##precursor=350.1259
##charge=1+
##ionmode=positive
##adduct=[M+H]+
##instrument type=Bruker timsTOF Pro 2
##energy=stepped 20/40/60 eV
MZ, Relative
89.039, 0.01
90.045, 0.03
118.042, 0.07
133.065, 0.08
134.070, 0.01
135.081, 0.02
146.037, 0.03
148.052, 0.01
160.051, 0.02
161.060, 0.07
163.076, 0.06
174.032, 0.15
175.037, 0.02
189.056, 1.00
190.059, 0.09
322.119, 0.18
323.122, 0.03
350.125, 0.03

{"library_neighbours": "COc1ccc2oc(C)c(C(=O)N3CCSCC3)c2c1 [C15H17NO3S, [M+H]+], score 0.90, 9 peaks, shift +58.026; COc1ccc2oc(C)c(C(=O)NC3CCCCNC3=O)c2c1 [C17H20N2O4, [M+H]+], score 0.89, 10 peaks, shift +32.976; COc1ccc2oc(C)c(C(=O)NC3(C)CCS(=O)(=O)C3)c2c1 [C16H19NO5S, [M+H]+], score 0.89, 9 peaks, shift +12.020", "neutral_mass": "349.1175", "formula": "C18H15N5O3", "precursor_ion": "C18H16N5O3+", "fragments": "189.056 C11H9O3+, 163.076 C10H11O2+, 161.060 C10H9O2+, 133.065 C9H9O+", "smiles": "COc1ccc2oc(C)c(C(=O)Nc3cccc(-c4nnn[nH]4)c3)c2c1", "name": "5-methoxy-2-methyl-N-[3-(1H-1,2,3,4-tetrazol-5-yl)phenyl]-1-benzofuran-3-carboxamide"}
